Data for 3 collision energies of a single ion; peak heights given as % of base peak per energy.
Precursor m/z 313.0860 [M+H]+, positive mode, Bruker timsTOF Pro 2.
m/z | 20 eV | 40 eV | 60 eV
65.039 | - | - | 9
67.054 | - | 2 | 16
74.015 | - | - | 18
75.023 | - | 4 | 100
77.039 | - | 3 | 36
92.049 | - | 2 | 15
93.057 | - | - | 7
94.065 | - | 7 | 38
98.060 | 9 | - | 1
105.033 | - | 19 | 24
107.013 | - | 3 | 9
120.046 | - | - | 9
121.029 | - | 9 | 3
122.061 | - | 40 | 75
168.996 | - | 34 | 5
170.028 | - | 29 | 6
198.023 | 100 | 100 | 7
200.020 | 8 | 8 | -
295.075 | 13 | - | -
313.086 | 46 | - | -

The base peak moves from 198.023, C8H8NO3S+, at the lowest energy to 75.023, C6H3+, at the highest.
Q: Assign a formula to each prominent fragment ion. 295.075 C13H15N2O4S+, 198.023 C8H8NO3S+, 170.028 C7H8NO2S+, 168.996 C7H5O3S+, 105.033 C7H5O+, 92.049 C6H6N+, 77.039 C6H5+, 75.023 C6H3+
Empirical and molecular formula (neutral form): C13H16N2O5S
Substance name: 1-[3-(methylsulfamoyl)benzoyl]pyrrolidine-3-carboxylic acid
Proposed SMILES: CNS(=O)(=O)c1cccc(C(=O)N2CCC(C(=O)O)C2)c1
